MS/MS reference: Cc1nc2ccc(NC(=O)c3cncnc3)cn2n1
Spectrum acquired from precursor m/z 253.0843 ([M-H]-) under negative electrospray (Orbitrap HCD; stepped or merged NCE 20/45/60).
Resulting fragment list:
{41.9981, 66} <CNO->
{77.0140, 23} <C4HN2->
{79.0297, 467} <C4H3N2->
{122.0355, 28} <C5H4N3O->
{147.0671, 71} <C7H7N4->
{173.0463, 182} <C8H5N4O->
{253.0838, 1000} <C12H9N6O->
